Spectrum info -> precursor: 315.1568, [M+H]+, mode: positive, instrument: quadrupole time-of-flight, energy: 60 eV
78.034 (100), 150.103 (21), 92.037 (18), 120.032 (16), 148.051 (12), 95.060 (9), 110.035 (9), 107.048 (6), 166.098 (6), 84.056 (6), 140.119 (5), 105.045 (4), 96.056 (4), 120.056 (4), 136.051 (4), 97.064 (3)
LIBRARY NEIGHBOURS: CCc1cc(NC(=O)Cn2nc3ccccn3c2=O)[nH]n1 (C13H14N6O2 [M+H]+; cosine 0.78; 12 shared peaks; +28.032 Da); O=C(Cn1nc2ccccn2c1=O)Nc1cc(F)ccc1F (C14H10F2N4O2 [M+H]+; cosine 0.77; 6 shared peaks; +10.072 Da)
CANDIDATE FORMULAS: C15H18N6O2 (+1.3 ppm), C12H19FN6O3 (-2.4 ppm), C20H20F2O (+4.1 ppm), C17H27ClOS (+7.7 ppm), C9H23ClN6O4 (+8.3 ppm); 38 CHNOPSFCl formulas within 10 ppm
FORMULA: C15H18N6O2
SMILES: CCCCc1cc(NC(=O)Cn2nc3ccccn3c2=O)[nH]n1
